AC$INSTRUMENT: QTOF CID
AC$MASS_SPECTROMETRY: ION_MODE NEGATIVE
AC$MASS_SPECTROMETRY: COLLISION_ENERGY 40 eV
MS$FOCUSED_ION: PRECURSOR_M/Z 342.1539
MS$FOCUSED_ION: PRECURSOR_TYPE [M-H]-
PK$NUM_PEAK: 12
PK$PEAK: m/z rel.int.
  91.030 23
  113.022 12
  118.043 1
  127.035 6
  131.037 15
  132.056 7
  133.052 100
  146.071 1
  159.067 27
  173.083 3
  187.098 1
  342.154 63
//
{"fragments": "159.067 C8H7N4-, 133.052 C6H5N4-, 132.056 C7H6N3-, 131.037 C6H3N4-, 113.022 C6H3F2-", "formula": "C18H19F2N5", "groups": "tertiary amine; aniline nitrogen; benzene ring; piperidine; aryl fluoride", "smiles": "Fc1ccc(CN2CCC(Nc3ncnn4cccc34)CC2)cc1F"}
